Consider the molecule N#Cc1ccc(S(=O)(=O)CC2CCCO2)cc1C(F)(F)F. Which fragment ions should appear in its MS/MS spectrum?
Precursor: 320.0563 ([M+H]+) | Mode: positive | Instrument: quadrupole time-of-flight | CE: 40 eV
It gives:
<ions>
  <p x="65.0380" i="9" ann="C5H5+"/>
  <p x="109.0460" i="11"/>
  <p x="151.0255" i="10"/>
  <p x="169.0276" i="4"/>
  <p x="170.0198" i="6" ann="C8H3F3N+"/>
  <p x="171.0291" i="13"/>
  <p x="171.0577" i="8"/>
  <p x="189.0358" i="9"/>
  <p x="217.9892" i="100" ann="C8H3F3NOS+"/>
  <p x="235.9995" i="25" ann="C8H5F3NO2S+"/>
</ions>
